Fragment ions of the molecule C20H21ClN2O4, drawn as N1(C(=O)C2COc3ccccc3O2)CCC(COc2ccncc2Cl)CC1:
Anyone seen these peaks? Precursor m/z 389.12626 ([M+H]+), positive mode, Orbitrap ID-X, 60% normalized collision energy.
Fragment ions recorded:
98.09606 100 C6H12N+
135.04373 50 C8H7O2+
130.00510 23 C5H5ClNO+
107.04880 9 C7H7O+
152.10675 3 C9H14NO+
79.05389 3 C6H7+
81.06953 2 C6H9+
